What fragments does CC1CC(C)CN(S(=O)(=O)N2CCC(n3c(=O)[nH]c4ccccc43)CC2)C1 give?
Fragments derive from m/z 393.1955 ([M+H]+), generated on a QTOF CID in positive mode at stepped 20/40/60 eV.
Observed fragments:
280.0766 [100] [C12H14N3O3S+]  82.0659 [23] [C5H8N+]  393.1965 [14] [C19H29N4O3S+]  114.1287 [7] [C7H16N+]  216.1144 [3] [C12H14N3O+]
